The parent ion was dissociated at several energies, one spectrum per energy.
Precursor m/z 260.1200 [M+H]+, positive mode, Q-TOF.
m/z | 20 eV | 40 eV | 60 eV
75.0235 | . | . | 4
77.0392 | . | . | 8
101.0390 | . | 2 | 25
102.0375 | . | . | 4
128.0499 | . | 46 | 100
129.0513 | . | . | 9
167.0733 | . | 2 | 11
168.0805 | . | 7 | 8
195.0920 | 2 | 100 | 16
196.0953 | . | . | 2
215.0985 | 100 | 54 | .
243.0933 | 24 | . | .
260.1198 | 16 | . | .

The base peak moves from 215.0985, C13H12FN2+, at the lowest energy to 128.0499, C9H6N+, at the highest.
1. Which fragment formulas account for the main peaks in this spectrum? 243.0933 C14H12FN2O+; 215.0985 C13H12FN2+; 195.0920 C13H11N2+; 167.0733 C12H9N+; 128.0499 C9H6N+
2. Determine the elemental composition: C14H14FN3O
3. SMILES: c1cccc2ccc(N3CC(F)CC3C(N)=O)nc12
4. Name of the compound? (2S,4R)-4-fluoro-1-(quinolin-2-yl)pyrrolidine-2-carboxamide
